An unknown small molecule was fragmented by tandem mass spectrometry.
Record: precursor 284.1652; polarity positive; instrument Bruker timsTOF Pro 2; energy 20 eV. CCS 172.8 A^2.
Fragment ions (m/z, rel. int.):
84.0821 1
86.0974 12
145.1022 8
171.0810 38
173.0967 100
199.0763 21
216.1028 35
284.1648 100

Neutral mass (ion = [M+H]+): 284.1652 - 1.0073 = 283.1579 Da.
Elemental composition C18H21NO2 (+2.5 ppm, RDBE 9), picked from 17 formulas within 10 ppm.
Fragment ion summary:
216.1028 C13H14NO2+, loss of C5H8
199.0763 C13H11O2+, loss of C5H11N
173.0967 C12H13O+, loss of C6H9NO
171.0810 C12H11O+, loss of C6H11NO
145.1022 C11H13+, loss of C7H9NO2
86.0974 C5H12N+, loss of C13H10O2
Compound: O=C(Cc1coc2cc3c(cc12)CCC3)NC1CCCC1; Formula: C18H21NO2
